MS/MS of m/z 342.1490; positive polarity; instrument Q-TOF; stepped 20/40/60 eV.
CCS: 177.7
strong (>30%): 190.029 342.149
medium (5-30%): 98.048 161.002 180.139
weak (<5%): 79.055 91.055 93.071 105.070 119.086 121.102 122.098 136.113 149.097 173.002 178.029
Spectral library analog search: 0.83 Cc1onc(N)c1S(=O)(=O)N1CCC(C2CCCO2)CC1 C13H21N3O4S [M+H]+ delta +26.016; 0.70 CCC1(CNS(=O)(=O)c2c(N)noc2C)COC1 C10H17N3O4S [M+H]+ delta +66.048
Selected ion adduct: [M+H]+
Formula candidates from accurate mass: C15H20F5NO2 (+0.9 ppm), C15H23N3O4S (+2.3 ppm), C12H21F6NO3 (-2.5 ppm), C10H21F2N7O2S (-8.3 ppm); 54 CHNOPSFCl formulas within 10 ppm
Give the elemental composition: C15H23N3O4S
Assign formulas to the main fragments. 180.139 C11H18NO+; 173.002 C5H5N2O3S+; 161.002 C4H5N2O3S+; 149.097 C10H13O+; 136.113 C9H14N+; 98.048 C4H6N2O+; 91.055 C7H7+
Translate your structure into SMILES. Cc1onc(N)c1S(=O)(=O)N1CC2(CCOCC2)C2CCCC21
